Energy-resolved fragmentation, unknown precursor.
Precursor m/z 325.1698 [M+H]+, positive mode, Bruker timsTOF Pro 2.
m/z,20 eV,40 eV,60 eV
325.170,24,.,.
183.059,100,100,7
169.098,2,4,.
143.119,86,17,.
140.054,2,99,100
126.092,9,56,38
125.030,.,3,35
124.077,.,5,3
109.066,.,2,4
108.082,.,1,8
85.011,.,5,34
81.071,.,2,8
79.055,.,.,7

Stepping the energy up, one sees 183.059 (C8H11N2OS+) lose its lead to 140.054 (C7H10NS+).
{"formula": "C15H24N4O2S", "smiles": "c1sc(CC)nc1CCNC(=O)N1CCCC(CC(N)=O)C1"}
